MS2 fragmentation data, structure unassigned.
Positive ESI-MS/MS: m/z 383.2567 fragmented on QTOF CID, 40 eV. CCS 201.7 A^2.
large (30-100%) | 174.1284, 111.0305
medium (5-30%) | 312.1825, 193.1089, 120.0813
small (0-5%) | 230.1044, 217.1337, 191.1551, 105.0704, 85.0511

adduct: [M+H]+
neutral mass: 382.2481
precursor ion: C21H31N6O+
fragments: 174.1284 C12H16N+; 120.0813 C8H10N+; 111.0305 C3H3N4O+
formula: C21H30N6O
groups: tertiary amine; urea; benzene ring; pyrrolidine
smiles: n1(C2CCCCC2)cnc(NC(=O)NC(CN2CCCC2)c2ccccc2)n1
